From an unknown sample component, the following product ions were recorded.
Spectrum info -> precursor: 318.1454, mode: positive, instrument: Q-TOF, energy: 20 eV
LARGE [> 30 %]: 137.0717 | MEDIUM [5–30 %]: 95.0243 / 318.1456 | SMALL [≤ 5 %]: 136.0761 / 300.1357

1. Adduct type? [M+H]+
2. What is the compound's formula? C16H19N3O4
3. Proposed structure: Cc1cc(OCC(=O)O)ccc1NC(=O)c1ccn(C(C)C)n1
